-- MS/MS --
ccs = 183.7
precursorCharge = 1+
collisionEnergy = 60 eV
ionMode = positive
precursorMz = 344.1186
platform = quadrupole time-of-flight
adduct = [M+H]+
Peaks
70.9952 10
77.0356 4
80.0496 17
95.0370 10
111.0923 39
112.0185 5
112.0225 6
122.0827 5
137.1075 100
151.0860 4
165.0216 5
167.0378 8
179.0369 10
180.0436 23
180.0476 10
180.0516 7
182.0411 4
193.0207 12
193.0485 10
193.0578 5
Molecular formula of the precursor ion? C16H18N5O2S+
Determine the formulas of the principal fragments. 167.0378 C6H7N4S+; 165.0216 C6H5N4S+
Identify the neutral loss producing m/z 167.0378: C10H11NO2
What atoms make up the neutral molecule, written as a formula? C16H17N5O2S
Unsaturation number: 11
Give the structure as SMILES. Cc1cccc(OCCNC(=O)c2sc(-c3nnc[nH]3)nc2C)c1
